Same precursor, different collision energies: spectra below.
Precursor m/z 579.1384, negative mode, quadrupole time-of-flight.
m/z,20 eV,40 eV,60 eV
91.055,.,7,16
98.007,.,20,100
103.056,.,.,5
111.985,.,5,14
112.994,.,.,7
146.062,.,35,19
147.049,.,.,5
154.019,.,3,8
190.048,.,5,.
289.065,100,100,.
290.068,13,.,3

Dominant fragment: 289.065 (C14H13N2O3S-) at low energy, 98.007 (C4H4NS-) at high energy.
{"adduct": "[2M-H]-", "fragments": "289.065 C14H13N2O3S-, 146.062 C9H8NO-, 111.985 C4H2NOS-, 98.007 C4H4NS-, 91.055 C7H7-", "formula": "C14H14N2O3S", "smiles": "Cc1ncc(C(=O)NC(Cc2ccccc2)C(=O)O)s1"}
